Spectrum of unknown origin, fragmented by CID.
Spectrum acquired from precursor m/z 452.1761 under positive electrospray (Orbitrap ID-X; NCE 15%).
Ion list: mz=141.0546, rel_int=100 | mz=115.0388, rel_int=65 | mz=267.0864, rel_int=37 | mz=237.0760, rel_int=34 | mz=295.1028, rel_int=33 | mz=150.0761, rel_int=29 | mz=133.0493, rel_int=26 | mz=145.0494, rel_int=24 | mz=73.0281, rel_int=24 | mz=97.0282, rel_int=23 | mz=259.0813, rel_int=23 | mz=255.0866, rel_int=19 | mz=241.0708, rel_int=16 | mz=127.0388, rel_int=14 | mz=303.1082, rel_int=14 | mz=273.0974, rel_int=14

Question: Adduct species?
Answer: [M+NH4]+
Question: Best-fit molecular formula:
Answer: C18H26O12
Question: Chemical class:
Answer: Organooxygen compounds / Carbohydrates and carbohydrate conjugates
Question: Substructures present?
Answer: phenol; alcohol; methoxy; glycoside; benzene ring
Question: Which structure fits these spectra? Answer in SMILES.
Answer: COc1cc(OC2OC(COC3OCC(O)C(O)C3O)C(O)C(O)C2O)ccc1O
Question: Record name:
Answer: 2-(4-Hydroxy-3-methoxyphenoxy)-6-[(3,4,5-trihydroxyoxan-2-yl)oxymethyl]oxane-3,4,5-triol
